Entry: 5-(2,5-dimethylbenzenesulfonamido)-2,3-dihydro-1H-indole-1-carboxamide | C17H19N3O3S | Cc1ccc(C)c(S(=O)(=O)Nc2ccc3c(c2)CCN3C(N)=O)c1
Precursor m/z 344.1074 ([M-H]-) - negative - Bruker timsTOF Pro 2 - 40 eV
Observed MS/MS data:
301.102 → 100 C16H17N2O2S-, 237.140 → 25
169.032 → 10 C8H9O2S-, 151.022 → 6 C8H7OS-
344.110 → 5 C17H18N3O3S-, 168.025 → 4 C6H6N3OS-
133.077 → 4 C8H9N2-, 235.125 → 3
CCS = 183.8
